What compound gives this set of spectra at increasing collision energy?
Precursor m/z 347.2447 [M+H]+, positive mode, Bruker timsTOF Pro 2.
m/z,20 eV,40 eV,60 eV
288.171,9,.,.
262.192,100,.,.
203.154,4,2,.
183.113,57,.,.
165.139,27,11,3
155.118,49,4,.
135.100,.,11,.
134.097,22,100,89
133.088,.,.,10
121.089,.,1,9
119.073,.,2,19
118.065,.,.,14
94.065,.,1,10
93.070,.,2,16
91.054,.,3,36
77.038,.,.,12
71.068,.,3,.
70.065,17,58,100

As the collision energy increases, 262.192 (C15H24N3O+) gives way to 70.065 (C4H8N+) as the dominant ion.
Peak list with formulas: 262.192 C15H24N3O+, 183.113 C9H15N2O2+, 165.139 C10H17N2+, 155.118 C8H15N2O+, 134.097 C9H12N+, 119.073 C8H9N+, 118.065 C8H8N+, 94.065 C6H8N+. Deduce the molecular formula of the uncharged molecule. C19H30N4O2. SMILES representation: O=C(C1CCCN1C(=O)NC(C)C)N(C)Cc1cccc(N(C)C)c1.
